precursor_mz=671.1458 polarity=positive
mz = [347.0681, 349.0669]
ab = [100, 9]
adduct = [2M+Na]+
formula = C14H16N2O5S
instrument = Bruker timsTOF Pro 2
collision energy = 20 eV
ccs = 243.7
